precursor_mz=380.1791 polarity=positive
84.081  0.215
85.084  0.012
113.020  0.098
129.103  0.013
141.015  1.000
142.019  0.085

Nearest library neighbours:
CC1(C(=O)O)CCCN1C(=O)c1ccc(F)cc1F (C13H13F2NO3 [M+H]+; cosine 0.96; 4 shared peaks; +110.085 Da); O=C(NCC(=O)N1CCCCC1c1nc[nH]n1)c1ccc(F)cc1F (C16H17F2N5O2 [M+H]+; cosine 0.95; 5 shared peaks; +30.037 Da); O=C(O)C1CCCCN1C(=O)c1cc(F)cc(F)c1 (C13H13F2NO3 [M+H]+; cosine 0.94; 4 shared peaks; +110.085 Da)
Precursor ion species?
[M+H]+
Formulas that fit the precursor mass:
C19H23F2N3O3 (+2.8 ppm), C17H25F4N3S (+3.4 ppm), C11H28ClF2N7OS (-3.8 ppm), C13H25N5O8 (+4.0 ppm); 77 CHNOPSFCl formulas within 10 ppm
Which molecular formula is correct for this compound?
C19H23F2N3O3
Elemental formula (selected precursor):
C19H24F2N3O3+
Product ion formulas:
141.015 C7H3F2O+, 113.020 C6H3F2+, 84.081 C5H10N+
Functional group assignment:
amide, lactam, benzene ring, piperidine, aryl fluoride
Structure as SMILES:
O=C(NC1CCCCNC1=O)C1CCN(C(=O)c2ccc(F)cc2F)CC1
MS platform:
Bruker timsTOF Pro 2
Which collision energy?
60 eV
Collision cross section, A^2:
182.9
